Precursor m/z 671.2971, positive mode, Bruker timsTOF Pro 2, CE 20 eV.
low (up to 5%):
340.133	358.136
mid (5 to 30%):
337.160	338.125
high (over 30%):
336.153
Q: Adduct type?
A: [2M+H]+
Q: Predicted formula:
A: C17H19F2N3O2
Q: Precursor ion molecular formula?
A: C34H39F4N6O4+
Q: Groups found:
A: amide, benzene ring, pyrazole, aryl fluoride
Q: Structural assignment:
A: Cn1nc(C(=O)NCC2(c3c(F)cccc3F)CCCC2)cc1O
Q: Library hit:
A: N-{[1-(2,6-difluorophenyl)cyclopentyl]methyl}-5-hydroxy-1-methyl-1H-pyrazole-3-carboxamide
